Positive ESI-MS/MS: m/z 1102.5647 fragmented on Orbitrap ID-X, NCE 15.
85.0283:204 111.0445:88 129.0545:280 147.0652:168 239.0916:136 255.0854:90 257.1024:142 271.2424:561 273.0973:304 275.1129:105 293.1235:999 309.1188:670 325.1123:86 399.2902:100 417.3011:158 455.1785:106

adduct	[M+NH4]+
formula	C50H84O25
np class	Terpenoids / Sesquiterpenoids / Farnesane sesquiterpenoids
smiles	C=CC(C)(CCC=C(C)CCC=C(C)CCC=C(C)COC1OC(C)C(O)C(OC2OC(COC3OC(C)C(O)C(O)C3O)C(O)C(O)C2O)C1O)OC1OC(CO)C(O)C(O)C1OC1OC(CO)C(O)C(O)C1O
name	Capsianoside ii
main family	Solanaceae
